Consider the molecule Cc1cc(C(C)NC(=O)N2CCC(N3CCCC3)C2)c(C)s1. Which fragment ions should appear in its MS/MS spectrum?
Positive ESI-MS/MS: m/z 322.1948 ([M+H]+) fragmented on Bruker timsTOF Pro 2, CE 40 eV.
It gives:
97.012, 2; 105.071, 3; 111.027, 15; 124.035, 3; 124.114, 3; 139.059, 100; 139.088, 18; 167.119, 27; 184.145, 2
Ion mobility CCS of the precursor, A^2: 171.3
